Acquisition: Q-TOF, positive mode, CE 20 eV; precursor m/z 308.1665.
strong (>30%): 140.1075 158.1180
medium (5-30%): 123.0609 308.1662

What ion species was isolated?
[M+H]+
Formulas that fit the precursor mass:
C10H22FN7OS (+0.5 ppm), C17H22FNO3 (+2.8 ppm), C14H27Cl2N3 (+3.3 ppm), C15H19F2N5 (-5.3 ppm); 21 CHNOPSFCl formulas within 10 ppm
Candidate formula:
C17H22FNO3
MS2 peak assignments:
158.1180 C8H16NO2+, 140.1075 C8H14NO+, 123.0609 C8H8F+
Substructure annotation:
carboxylic acid, amide, benzene ring, piperidine, aryl fluoride
Report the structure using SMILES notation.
CC(C(=O)N1CCCCC1CCC(=O)O)c1ccccc1F
